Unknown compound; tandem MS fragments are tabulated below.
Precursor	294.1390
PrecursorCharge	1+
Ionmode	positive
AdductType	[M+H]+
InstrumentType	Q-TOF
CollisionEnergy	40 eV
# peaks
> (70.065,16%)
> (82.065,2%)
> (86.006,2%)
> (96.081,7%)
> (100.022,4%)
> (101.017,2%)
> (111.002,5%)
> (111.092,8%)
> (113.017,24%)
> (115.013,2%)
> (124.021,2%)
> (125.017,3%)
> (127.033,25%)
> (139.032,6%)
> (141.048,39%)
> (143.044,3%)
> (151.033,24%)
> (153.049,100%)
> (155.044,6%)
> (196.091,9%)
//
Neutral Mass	293.1310
Precursor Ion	C13H20N5OS+
Fragments	196.091 C9H14N3S+; 153.049 C7H9N2S+; 151.033 C7H7N2S+; 141.048 C6H9N2S+; 127.033 C5H7N2S+; 113.017 C4H5N2S+; 111.092 C6H11N2+; 70.065 C4H8N+
Formula	C13H19N5OS
Rdbe	7
Groups	tertiary amine, aniline nitrogen, thiazole
Smiles	CCc1nc(CN2CCCN(c3nccs3)CC2)no1
